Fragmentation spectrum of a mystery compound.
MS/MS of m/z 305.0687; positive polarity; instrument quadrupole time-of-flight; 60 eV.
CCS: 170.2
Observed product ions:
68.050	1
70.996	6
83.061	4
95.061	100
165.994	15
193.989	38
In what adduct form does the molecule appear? [M+H]+
Precursor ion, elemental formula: C11H12F3N4OS+
What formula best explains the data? C11H11F3N4OS
Calculate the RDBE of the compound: 7
Structural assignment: Cc1nc(C(F)(F)F)sc1C(=O)NCc1ccnn1C
